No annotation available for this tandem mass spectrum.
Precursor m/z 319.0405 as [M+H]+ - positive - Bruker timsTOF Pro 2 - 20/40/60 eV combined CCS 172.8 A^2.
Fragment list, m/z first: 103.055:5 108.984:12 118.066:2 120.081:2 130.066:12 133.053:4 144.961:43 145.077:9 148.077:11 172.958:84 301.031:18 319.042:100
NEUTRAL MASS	318.0327
PRECURSOR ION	C16H13Cl2N2O+
FRAGMENTS	301.031 C16H11Cl2N2+; 172.958 C7H3Cl2O+; 144.961 C6H3Cl2+
NEUTRAL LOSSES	H2O (water) to 301.031
FORMULA	C16H12Cl2N2O
RDBE	11
GROUPS	amide, benzene ring, indole, aryl chloride
SMILES	Clc1ccc(Cl)cc1C(=O)Nc1ccc2[nH]c(C)cc2c1
